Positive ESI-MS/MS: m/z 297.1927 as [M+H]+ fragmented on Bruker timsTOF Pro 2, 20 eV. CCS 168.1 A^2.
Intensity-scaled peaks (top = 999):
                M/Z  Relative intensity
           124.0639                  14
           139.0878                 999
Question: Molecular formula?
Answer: C14H24N4O3
Question: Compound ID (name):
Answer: 2-{3-hydroxy-1-[(5-methoxy-1,3-dimethyl-1H-pyrazol-4-yl)methyl]piperidin-3-yl}acetamide
Question: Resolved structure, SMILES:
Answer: COc1c(CN2CCCC(O)(CC(N)=O)C2)c(C)nn1C
